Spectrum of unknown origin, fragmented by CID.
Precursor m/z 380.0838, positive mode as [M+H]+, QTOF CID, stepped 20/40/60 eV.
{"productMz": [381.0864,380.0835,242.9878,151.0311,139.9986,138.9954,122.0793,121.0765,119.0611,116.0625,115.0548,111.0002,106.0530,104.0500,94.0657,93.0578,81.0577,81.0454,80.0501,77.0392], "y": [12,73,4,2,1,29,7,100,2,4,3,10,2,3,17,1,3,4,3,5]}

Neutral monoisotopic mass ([M+H]+): 380.0838 - 1.0073 = 379.0765 Da
Even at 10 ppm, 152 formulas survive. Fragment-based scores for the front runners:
C10H18ClN9OS2 +0.3 ppm, 94%
C18H13F4N3S -0.3 ppm, 94%
C12H15F2N5O5S +0.9 ppm, 94%
C15H17N5O3S2 -2.0 ppm, 94%
C17H18ClN3O3S +2.1 ppm, 94%
Coverage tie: C17H18ClN3O3S and C18H13F4N3S. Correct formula C17H18ClN3O3S, mass error +2.1 ppm, RDBE 10.
Annotated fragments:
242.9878 C10H8ClO3S+, loss of C7H11N3
121.0765 C7H9N2+, loss of C10H10ClNO3S
111.0002 C6H4Cl+, loss of C11H15N3O3S
94.0657 C6H8N+, loss of C11H11ClN2O3S
77.0392 C6H5+, loss of C11H14ClN3O3S; phenyl
Annotated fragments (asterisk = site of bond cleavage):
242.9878 *C(=O)C1(S(=O)(=O)c2ccc(Cl)cc2)CC1
121.0765 *C1CCc2[nH]ncc2C1
111.0002 *c1ccc(Cl)cc1
77.0392 *c1ccc(*)cc1
Answer: 1-(4-chlorobenzenesulfonyl)-N-(4,5,6,7-tetrahydro-1H-indazol-5-yl)cyclopropane-1-carboxamide; C17H18ClN3O3S; O=C(NC1CCc2[nH]ncc2C1)C1(S(=O)(=O)c2ccc(Cl)cc2)CC1
